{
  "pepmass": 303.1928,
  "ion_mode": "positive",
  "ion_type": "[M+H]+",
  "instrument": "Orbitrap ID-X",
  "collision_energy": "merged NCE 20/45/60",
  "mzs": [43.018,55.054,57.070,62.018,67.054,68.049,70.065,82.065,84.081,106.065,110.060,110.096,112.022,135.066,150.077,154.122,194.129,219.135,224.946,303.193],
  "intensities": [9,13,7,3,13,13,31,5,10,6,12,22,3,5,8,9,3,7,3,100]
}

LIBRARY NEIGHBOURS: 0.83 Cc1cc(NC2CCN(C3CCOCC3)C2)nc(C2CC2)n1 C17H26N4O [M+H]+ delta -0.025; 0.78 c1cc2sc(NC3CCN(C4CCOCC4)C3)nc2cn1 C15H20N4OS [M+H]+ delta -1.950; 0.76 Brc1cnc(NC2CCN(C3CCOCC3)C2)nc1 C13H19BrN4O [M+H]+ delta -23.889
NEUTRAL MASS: 302.1855
CANDIDATE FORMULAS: C15H22N6O (0.0 ppm), C15H30N2S2 (+1.6 ppm), C20H24F2 (+3.0 ppm), C14H26N2O5 (+4.5 ppm); 9 CHNOPSFCl formulas within 5 ppm
FORMULA: C15H22N6O
FRAGMENTS: 110.096 C7H12N+; 70.065 C4H8N+; 68.049 C4H6N+
DIAGNOSTIC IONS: 70.065 = pyrrolinium (proline/pyrrolidine immonium), 57.070 = butyl cation
SMILES: Cc1cc(NC2CCN(C3CCOCC3)C2)n2ncnc2n1
